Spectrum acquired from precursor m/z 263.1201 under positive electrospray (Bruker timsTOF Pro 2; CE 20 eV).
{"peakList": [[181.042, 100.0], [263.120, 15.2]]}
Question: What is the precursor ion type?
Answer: [M+H]+
Question: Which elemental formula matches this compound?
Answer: C14H15FN2O2
Question: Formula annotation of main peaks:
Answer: 181.042 C8H6FN2O2+
Question: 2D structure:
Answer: O=c1c2c(F)ccc(O)c2cnn1C1CCCCC1
